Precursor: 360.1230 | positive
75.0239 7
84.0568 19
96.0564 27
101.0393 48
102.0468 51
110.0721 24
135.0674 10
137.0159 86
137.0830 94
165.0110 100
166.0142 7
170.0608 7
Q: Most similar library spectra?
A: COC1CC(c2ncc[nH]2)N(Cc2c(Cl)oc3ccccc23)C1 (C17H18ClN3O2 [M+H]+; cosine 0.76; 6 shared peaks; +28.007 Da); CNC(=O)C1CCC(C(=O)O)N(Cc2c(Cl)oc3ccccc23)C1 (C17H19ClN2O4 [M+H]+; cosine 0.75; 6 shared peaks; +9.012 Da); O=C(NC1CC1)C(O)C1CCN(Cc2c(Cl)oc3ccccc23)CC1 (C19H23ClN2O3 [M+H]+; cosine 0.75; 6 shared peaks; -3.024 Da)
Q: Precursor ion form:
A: [M+H]+
Q: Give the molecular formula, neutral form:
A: C17H18ClN5O2
Q: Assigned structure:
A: CNC(=O)C1Cn2c(C)nnc2CN1Cc1c(Cl)oc2ccccc12
Q: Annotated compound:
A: 7-[(2-chloro-1-benzofuran-3-yl)methyl]-N,3-dimethyl-5H,6H,7H,8H-[1,2,4]triazolo[4,3-a]pyrazine-6-carboxamide
Q: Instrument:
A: Bruker timsTOF Pro 2
Q: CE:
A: 60 eV
Q: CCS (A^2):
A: 180.0
